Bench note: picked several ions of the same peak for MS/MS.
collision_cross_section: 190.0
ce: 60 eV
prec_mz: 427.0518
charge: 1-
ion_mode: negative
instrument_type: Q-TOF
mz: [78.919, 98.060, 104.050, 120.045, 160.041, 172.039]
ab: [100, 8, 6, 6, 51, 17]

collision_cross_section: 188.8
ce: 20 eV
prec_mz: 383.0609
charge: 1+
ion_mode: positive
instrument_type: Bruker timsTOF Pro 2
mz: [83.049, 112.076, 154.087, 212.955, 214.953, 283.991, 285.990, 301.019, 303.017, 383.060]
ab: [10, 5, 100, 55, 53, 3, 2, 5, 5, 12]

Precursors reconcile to 382.0536 from 427.0518 as [M+HCOO]-; 382.0536 from 383.0609 as [M+H]+.
Question: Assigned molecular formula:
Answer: C16H19BrN2O4
Question: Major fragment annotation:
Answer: from the [M+HCOO]- precursor, 172.039 C10H6NO2-, 160.041 C9H6NO2-, 120.045 C7H6NO-, 98.060 C5H8NO-, 78.919 Br-
Question: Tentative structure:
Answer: C1(C(=O)NCCC(=O)NCc2cc(Br)c3c(c2)OCO3)CC1C
